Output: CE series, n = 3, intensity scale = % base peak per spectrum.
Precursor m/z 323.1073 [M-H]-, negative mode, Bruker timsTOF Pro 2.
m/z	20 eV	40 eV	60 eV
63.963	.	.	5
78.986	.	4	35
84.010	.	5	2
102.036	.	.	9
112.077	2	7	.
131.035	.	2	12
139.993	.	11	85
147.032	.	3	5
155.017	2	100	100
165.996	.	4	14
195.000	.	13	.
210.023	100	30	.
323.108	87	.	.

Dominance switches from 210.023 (C9H8NO3S-) to 155.017 (C7H7O2S-) across the collision energy range.
Proposed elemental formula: C15H20N2O4S
Identify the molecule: N-[(4-methanesulfonylphenyl)methyl]-8-oxa-3-azabicyclo[3.2.1]octane-3-carboxamide
Annotation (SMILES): CS(=O)(=O)c1ccc(CNC(=O)N2CC3CCC(C2)O3)cc1
